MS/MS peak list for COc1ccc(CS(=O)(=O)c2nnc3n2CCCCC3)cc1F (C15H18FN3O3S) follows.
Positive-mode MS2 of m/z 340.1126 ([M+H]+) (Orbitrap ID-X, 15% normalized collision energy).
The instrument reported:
Product m/z|Intensity
139.0553|333
244.1243|96
245.1323|75
276.1506|1000
340.1123|116
